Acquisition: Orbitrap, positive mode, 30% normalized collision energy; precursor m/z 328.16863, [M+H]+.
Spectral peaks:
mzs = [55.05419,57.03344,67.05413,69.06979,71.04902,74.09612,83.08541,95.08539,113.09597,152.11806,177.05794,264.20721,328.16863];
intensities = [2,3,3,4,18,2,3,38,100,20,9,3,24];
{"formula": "C15H25N3O3S", "smiles": "C1CCOCC1CCS(=O)(=O)N1CCCC(c2ccn[nH]2)C1"}
